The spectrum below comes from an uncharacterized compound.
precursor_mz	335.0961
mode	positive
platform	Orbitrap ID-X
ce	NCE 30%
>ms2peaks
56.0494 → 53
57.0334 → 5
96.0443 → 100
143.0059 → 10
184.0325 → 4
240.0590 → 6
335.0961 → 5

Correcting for [M+H]+, the parent compound comes out at 335.0961 - 1.0073 = 334.0888 Da.
Formula: C17H16ClFN2O2, +1.2 ppm, RDBE 10 (one of 44 candidates at 5 ppm).
What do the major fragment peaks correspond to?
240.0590 C12H12ClFNO+, loss of C5H5NO
184.0325 C9H8ClFN+, loss of C8H9NO2
143.0059 C7H5ClF+, loss of C10H12N2O2
96.0443 C5H6NO+, loss of C12H11ClFNO
57.0334 C3H5O+, loss of C14H12ClFN2O
56.0494 C3H6N+, loss of C14H11ClFNO2
Substructure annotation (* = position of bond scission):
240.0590 *C1CN(C(=O)CCc2ccc(F)c(Cl)c2)C1
143.0059 *Cc1ccc(F)c(Cl)c1
96.0443 *Oc1ccncc1
57.0334 *CCC(*)=O
Correct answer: O(c1ccncc1)C1CN(C(=O)CCc2ccc(F)c(Cl)c2)C1 with formula C17H16ClFN2O2
